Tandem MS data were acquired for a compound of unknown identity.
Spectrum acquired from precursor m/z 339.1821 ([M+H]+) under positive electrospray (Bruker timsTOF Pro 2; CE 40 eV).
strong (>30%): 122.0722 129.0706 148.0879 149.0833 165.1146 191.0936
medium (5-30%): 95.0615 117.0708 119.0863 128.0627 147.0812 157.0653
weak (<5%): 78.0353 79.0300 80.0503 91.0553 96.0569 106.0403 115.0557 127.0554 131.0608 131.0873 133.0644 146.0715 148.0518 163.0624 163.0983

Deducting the [M+H]+ adduct from the precursor gives 339.1821 - 1.0073 = 338.1748 Da.
38 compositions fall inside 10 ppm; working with C19H22N4O2 (+1.6 ppm; RDBE 11).
The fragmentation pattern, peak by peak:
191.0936 C9H11N4O+, loss of C10H12O
165.1146 C8H13N4+, loss of C11H10O2
149.0833 C7H9N4+, loss of C12H14O2
148.0879 C8H10N3+, loss of C11H13NO2
147.0812 C10H11O+, loss of C9H12N4O
129.0706 C10H9+, loss of C9H14N4O2
122.0722 C6H8N3+, loss of C13H15NO2
119.0863 C9H11+, loss of C10H12N4O2
117.0708 C9H9+, loss of C10H14N4O2
The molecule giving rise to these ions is O=C(N1CCN(c2ncccn2)CC1)C1(O)CCc2ccccc2C1 (C19H22N4O2).
Without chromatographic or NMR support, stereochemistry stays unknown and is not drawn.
